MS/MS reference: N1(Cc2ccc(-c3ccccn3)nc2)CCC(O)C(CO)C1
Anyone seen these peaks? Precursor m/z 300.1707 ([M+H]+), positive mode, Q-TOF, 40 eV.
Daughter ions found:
115.055, 0.02
141.058, 0.07
142.066, 0.21
168.070, 0.04 (C11H8N2+)
169.077, 1.00 (C11H9N2+)
171.093, 0.11 (C11H11N2+)
Ion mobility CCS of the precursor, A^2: 178.2
